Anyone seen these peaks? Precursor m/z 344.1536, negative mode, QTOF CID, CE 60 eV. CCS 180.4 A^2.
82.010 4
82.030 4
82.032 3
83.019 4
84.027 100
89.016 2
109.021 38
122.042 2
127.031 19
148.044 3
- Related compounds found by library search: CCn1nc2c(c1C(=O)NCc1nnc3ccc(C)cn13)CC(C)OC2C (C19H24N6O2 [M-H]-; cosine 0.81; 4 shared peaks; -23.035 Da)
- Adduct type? [M-H]-
- Formula: C17H20FN5O2
- Fragment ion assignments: 127.031 C5H4FN2O-, 109.021 C5H2FN2-, 84.027 C4H3FN-, 83.019 C4H2FN-, 82.030 C4H4NO-, 82.010 C4HFN-
- Compute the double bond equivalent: 10
- Identify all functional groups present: amide, lactam, pyrazole, aryl fluoride
- Can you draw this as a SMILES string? N(C(=O)c1cc(F)c[nH]1)C1CCC(=O)N(C2CC2)C1c1ccnn1C
